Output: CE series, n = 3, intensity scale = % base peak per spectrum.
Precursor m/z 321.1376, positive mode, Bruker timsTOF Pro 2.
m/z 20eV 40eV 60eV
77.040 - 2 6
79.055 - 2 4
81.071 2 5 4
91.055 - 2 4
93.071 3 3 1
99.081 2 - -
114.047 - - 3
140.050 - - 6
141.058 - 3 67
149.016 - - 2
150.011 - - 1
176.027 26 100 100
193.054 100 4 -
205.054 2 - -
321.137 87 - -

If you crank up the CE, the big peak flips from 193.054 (C10H10ClN2+) to 176.027 (C10H7ClN+).
1. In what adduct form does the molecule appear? [M+H]+
2. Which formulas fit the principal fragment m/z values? 193.054 C10H10ClN2+, 176.027 C10H7ClN+, 141.058 C10H7N+
3. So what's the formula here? C17H21ClN2O2
4. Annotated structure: n1cccc2cc(Cl)cc(CNC3(CCO)CCOCC3)c12
